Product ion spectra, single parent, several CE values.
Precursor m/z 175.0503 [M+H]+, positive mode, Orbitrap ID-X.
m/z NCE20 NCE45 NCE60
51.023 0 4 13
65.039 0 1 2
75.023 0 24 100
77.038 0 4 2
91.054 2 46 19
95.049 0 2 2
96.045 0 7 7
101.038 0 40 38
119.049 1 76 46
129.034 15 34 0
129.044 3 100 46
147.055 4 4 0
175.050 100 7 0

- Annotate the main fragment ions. 129.044 C8H5N2+
- What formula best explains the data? C9H6N2O2
- What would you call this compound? cinnoline-3-carboxylic acid
- Elucidated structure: O=C(O)c1cc2ccccc2nn1
